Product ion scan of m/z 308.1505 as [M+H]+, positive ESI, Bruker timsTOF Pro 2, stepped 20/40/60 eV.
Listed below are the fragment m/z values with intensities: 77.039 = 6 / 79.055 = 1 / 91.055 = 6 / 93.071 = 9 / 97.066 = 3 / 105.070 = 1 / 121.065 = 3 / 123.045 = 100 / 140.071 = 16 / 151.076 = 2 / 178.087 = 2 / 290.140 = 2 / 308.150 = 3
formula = C16H21NO5
groups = carboxylic acid, amide, furan
smiles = Cc1coc(C)c1C(=O)NC1CCOC2(C1)CC(C(=O)O)C2
